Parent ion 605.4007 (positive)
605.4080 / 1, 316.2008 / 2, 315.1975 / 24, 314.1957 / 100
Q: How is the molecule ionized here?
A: [2M+Na]+
Q: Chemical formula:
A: C15H25N5O
Q: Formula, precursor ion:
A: C30H50N10NaO2+
Q: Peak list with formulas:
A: 314.1957 C15H25N5NaO+
Q: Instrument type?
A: Bruker timsTOF Pro 2
Q: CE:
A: 20 eV
Q: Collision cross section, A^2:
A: 264.1
